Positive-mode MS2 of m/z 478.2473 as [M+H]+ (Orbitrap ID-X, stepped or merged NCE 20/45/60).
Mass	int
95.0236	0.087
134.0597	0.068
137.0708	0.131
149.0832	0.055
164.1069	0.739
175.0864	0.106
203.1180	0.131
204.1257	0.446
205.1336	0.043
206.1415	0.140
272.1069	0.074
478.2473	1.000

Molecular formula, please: C23H35N5O4S. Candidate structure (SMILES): CCCCNC(=O)c1cn(CCC)nc1S(=O)(=O)N1CCN(c2ccccc2OCC)CC1.
